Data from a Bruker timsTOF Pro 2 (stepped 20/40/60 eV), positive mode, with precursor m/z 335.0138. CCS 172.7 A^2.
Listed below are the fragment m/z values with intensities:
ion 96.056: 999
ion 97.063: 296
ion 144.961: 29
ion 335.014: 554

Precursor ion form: [M+H]+. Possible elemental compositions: C11H12Cl2N4O2S (+2.2 ppm), C17H4ClFN4O (+2.3 ppm), C9H17Cl2N2O3PS (-2.8 ppm); 116 CHNOPSFCl formulas within 10 ppm. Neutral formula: C11H12Cl2N4O2S. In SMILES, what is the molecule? n1[nH]c(CN(C)S(=O)(=O)c2cc(Cl)ccc2Cl)nc1C. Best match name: 2,5-dichloro-N-methyl-N-[(3-methyl-1H-1,2,4-triazol-5-yl)methyl]benzene-1-sulfonamide.
